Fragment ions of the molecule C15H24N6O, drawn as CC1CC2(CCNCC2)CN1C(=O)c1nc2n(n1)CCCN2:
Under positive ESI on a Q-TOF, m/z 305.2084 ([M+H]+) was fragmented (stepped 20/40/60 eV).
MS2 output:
+++ [over 30%]: 151.0619 / 305.2093 | ++ [5 to 30%]: 123.0304 / 138.1281 / 168.0885 | + [up to 5%]: 96.0811 / 125.0824 / 180.0891 / 181.1342
